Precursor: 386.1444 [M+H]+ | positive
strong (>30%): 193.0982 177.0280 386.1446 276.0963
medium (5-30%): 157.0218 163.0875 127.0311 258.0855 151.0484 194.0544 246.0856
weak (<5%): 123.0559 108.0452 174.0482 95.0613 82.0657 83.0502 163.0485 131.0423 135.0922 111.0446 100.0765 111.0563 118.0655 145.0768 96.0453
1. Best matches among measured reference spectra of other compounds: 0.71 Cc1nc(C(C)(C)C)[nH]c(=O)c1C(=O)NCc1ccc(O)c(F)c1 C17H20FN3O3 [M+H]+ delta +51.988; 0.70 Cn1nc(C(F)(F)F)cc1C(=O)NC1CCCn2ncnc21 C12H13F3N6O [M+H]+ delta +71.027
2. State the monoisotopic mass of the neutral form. 385.1362
3. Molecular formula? C16H18F3N5O3
4. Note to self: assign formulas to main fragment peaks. 276.0963 C11H13F3N3O2+, 258.0855 C11H11F3N3O+, 177.0280 C6H4F3N2O+
5. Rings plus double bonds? 9
6. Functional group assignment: amide, pyrazole, trifluoromethyl
7. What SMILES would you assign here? C(=O)(NC1(c2nc(C3CC3)no2)CCOCC1)c1ccnn1CC(F)(F)F
8. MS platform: Bruker timsTOF Pro 2
9. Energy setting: stepped 20/40/60 eV
10. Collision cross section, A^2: 180.7
